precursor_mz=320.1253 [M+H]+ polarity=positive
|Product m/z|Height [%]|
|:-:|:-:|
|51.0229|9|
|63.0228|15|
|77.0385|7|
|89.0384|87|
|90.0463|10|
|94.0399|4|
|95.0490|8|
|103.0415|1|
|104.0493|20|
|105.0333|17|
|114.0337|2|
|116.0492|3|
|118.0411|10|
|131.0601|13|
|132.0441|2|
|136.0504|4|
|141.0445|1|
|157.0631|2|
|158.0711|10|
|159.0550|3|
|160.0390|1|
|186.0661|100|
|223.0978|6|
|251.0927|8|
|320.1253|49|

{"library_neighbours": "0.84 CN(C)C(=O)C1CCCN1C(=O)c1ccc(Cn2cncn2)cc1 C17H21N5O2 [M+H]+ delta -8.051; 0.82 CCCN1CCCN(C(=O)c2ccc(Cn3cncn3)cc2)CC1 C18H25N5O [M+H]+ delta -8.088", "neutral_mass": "319.1182", "candidate_formulas": "C16H13N7O (-0.4 ppm), C12H24ClF2NO2S (-1.3 ppm), C14H23FNO2PS (+2.8 ppm), C11H13F4N7 (+3.7 ppm), C13H14FN7O2 (-4.0 ppm); 25 CHNOPSFCl formulas within 5 ppm", "formula": "C16H13N7O", "fragments": "251.0927 C14H11N4O+; 186.0661 C10H8N3O+; 158.0711 C9H8N3+; 118.0411 C8H6O+; 105.0333 C7H5O+; 104.0493 C7H6N+; 90.0463 C7H6+; 89.0384 C7H5+", "diagnostic_ions": "105.0333 = benzoyl, 77.0385 = phenyl", "smiles": "O=C(Nc1ccnc2ccnn12)c1ccc(Cn2cncn2)cc1", "instrument": "Orbitrap ID-X, MSn scans merged into one pseudo-MS2", "collision_energy": "stepped or merged NCE 15/20/30/40/60"}
